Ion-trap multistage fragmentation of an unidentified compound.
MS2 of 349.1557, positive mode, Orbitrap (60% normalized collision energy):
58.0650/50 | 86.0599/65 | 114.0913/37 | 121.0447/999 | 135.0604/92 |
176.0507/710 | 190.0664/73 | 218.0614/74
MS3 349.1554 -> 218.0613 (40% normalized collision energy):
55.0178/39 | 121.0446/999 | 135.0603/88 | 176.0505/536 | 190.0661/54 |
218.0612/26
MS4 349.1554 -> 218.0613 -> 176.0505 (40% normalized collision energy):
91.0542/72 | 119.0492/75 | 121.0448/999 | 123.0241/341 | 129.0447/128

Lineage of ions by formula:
C18H22FN2O4+ -(C6H13NO2)-> C12H9FNO2+ -(C2H2O)-> C10H7FNO+
- Anyone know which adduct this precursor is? [M+H]+
- Write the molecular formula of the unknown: C18H21FN2O4
- Best-matching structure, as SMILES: O=C(CCc1ncc(-c2ccccc2F)o1)N1CCOCC1CCO
